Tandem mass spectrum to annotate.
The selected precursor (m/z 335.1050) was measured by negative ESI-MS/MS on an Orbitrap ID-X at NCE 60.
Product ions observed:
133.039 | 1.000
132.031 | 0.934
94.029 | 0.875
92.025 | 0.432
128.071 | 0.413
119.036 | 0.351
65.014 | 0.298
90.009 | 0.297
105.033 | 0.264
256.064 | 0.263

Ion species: [M-H]-. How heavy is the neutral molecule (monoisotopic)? 336.1135. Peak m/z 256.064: C12H7FN5O-. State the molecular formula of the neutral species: C17H13FN6O. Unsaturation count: 14. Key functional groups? aniline nitrogen; benzene ring; pyridine; pyrazole; pyrimidine; aryl fluoride. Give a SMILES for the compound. Fc1cc(CNc2ncnc3[nH]ncc23)ccc1Oc1cccnc1.
